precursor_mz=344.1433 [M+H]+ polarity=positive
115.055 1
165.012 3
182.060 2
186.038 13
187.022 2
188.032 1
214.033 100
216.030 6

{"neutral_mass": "343.1354", "candidate_formulas": "C26H17N (-0.2 ppm), C18H21N3O2S (+1.7 ppm), C16H26NO3PS (-3.1 ppm), C13H19F2N7S (-8.9 ppm); 59 CHNOPSFCl formulas within 10 ppm", "formula": "C18H21N3O2S", "groups": "amide; benzene ring; pyridine", "smiles": "CCNC(=O)CN(CC)C(=O)c1cccnc1Sc1ccccc1", "instrument": "Bruker timsTOF Pro 2", "collision_energy": "40 eV", "ccs": "182.2"}
